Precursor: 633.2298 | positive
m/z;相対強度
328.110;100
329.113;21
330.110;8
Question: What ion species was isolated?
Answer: [2M+Na]+
Question: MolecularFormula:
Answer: C15H19N3O2S
Question: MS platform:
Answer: Bruker timsTOF Pro 2
Question: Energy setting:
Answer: 40 eV
Question: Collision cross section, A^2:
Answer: 252.2
